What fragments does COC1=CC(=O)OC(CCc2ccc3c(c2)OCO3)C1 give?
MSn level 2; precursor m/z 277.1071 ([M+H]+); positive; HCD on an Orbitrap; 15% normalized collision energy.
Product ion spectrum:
    131.049=5 <C9H7O+>
    135.044=57 <C8H7O2+>
    155.070=4 <C8H11O3+>
    161.060=100 <C10H9O2+>
    203.070=2 <C12H11O3+>
    217.050=3 <C12H9O4+>
    227.070=12 <C14H11O3+>
    231.102=7 <C14H15O3+>
    245.081=13 <C14H13O4+>
    259.096=9 <C15H15O4+>
    277.107=49 <C15H17O5+>
